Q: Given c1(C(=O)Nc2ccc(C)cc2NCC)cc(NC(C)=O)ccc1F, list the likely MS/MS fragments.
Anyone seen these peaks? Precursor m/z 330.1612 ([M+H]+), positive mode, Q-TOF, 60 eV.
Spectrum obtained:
Large, over 30%: 110.040 [C6H5FN+], 83.030. Medium, 5 to 30%: 240.094 [C14H11FN3+], 214.090 [C13H11FN2+], 180.046 [C9H7FNO2+], 152.051 [C8H7FNO+], 139.019, 138.035 [C7H5FNO+], 135.092 [C8H11N2+], 133.076 [C8H9N2+], 124.056 [C7H7FN+], 111.024, 108.081 [C7H10N+], 90.034 [C6H4N+]. Small, up to 5%: 242.110 [C14H13FN3+], 241.100, 121.076 [C7H9N2+], 106.066 [C7H8N+], 97.045 [C6H6F+], 77.039 [C6H5+].
